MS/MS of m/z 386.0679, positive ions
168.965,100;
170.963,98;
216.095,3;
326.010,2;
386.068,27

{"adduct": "[M+H]+", "formula": "C16H18BrF2N3O", "rdbe": "8", "smiles": "CCCN(Cc1ccccc1Br)C(=O)Cn1ccc(C(F)F)n1", "instrument": "Bruker timsTOF Pro 2", "collision_energy": "20 eV", "ccs": "178.4"}
